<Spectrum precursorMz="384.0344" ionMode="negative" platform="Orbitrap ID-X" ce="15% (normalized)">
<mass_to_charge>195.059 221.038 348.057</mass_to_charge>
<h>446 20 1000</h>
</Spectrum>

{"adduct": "[M+Cl]-", "formula": "C16H16ClN3O2S", "fragments": "348.057 C16H15ClN3O2S-", "groups": "amide, urea, benzene ring, thiophene, aryl chloride", "smiles": "O=C(NNC(=O)c1csc2c1CCCC2)Nc1cccc(Cl)c1"}
